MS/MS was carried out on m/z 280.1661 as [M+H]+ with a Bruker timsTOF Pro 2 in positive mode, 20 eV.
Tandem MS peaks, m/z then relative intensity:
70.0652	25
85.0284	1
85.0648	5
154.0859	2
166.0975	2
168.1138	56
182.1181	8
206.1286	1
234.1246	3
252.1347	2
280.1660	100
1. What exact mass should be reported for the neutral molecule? 279.1583
2. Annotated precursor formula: C14H22N3O3+
3. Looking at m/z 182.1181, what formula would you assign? C10H16NO2+
4. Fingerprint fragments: 70.0652 = pyrrolinium (proline/pyrrolidine immonium)
5. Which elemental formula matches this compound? C14H21N3O3
6. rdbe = 6
7. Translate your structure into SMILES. CCOC1CC1C(=O)N1CCCC1c1noc(CC)n1
